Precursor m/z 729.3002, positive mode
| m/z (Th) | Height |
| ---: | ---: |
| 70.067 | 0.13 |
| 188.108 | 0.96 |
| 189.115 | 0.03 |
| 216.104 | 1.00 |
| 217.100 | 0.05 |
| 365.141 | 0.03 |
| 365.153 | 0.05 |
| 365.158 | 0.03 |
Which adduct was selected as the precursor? [2M+H]+
Formula: C18H24N2O4S
Diagnostic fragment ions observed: 70.067 = pyrrolinium (proline/pyrrolidine immonium)
Compute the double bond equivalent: 8
Which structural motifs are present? amide, sulfone, benzene ring, pyrrolidine
Suggested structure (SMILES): CN(C(=O)C1CCCN1C(=O)Cc1ccccc1)C1CCS(=O)(=O)C1
MS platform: Bruker timsTOF Pro 2
CE: 40 eV
